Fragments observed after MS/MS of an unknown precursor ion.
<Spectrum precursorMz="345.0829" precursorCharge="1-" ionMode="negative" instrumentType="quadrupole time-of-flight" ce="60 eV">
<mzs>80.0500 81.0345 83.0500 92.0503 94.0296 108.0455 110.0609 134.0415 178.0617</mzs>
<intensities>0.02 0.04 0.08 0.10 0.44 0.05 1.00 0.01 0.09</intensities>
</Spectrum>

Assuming [M-H]-, what neutral mass results? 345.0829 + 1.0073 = 346.0902 Da.
Within 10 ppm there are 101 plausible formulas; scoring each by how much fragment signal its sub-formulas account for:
C14H9F3N8 -0.1 ppm, 100%
C16H15FN4O2S +0.6 ppm, 100%
C10H15ClN8O4 -0.9 ppm, 100%
Fragment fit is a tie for C16H15FN4O2S and C14H9F3N8. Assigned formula C16H15FN4O2S (+0.6 ppm, RDBE 11).
Fragment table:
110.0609 C6H8NO-, loss of C10H6FN3OS
108.0455 C6H6NO-, loss of C10H8FN3OS
94.0296 C5H4NO-, loss of C11H10FN3OS
92.0503 C6H6N-, loss of C10H8FN3O2S
83.0500 C5H7O-, loss of C11H7FN4OS
81.0345 C5H5O-, loss of C11H9FN4OS
The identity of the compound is CN(Cc1ccco1)C(=O)Nc1nnc(Cc2cccc(F)c2)s1, formula C16H15FN4O2S.
